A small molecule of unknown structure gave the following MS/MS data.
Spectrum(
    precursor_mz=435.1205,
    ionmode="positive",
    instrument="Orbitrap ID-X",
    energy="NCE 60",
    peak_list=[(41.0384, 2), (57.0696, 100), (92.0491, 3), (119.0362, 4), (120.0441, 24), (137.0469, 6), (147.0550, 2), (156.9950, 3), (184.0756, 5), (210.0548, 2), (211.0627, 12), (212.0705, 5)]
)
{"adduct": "[M+H]+", "formula": "C20H22N2O7S", "smiles": "CC(C)(C)C(=O)Oc1ccc(S(=O)(=O)Nc2ccccc2C(=O)NCC(=O)O)cc1", "name": "Sivelestat"}
